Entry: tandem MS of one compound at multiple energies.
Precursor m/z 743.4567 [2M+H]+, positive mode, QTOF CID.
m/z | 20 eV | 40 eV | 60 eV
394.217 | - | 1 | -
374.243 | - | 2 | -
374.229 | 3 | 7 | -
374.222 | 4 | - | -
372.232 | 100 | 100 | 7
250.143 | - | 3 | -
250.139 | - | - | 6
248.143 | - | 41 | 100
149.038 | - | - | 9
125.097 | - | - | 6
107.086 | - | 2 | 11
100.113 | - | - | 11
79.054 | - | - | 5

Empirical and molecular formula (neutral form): C18H33N3O3S. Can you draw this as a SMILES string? O=C(CCC1CCCC1)N1CCN(S(=O)(=O)N2CCCCCC2)CC1.
